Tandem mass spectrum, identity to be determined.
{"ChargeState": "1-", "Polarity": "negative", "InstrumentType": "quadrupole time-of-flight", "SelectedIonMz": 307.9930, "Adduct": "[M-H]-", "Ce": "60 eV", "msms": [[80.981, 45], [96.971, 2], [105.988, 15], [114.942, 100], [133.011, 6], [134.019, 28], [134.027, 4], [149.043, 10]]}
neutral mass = 308.9993
precursor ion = C11H12Cl2NO3S-
fragments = 114.942 C4ClS-, 80.981 C4HS-
formula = C11H13Cl2NO3S
rdbe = 5
groups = carboxylic acid, amide, thiophene, aryl chloride
smiles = CCCC(C)(NC(=O)c1cc(Cl)sc1Cl)C(=O)O
